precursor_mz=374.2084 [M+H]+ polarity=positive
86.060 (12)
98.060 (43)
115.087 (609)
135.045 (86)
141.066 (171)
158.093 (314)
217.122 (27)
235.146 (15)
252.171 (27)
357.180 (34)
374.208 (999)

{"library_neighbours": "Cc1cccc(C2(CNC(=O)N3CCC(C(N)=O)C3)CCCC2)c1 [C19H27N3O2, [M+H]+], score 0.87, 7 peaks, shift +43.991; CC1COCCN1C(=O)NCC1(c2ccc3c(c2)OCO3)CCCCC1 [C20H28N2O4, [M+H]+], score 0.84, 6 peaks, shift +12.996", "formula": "C20H27N3O4", "precursor_ion": "C20H28N3O4+", "fragments": "158.093 C6H12N3O2+; 141.066 C6H9N2O2+; 115.087 C5H11N2O+", "rdbe": "9", "groups": "amide, urea, benzene ring, pyrrolidine", "smiles": "NC(=O)C1CCN(C(=O)NCC2(c3ccc4c(c3)OCO4)CCCCC2)C1", "instrument": "Bruker timsTOF Pro 2", "collision_energy": "20 eV", "ccs": "185.5"}
